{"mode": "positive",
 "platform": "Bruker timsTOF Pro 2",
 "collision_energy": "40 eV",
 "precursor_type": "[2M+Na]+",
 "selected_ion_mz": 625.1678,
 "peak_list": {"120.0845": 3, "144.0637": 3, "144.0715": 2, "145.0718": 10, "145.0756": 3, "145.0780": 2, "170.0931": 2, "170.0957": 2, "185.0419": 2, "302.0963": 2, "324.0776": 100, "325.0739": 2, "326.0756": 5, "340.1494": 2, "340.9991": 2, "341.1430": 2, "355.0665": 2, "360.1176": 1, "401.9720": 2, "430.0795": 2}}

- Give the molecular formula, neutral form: C15H15N3O2S
- Tentative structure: Cc1cc(C)nc(NS(=O)(=O)Cc2ccc(C#N)cc2)c1
- Identified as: 1-(4-cyanophenyl)-N-(4,6-dimethylpyridin-2-yl)methanesulfonamide
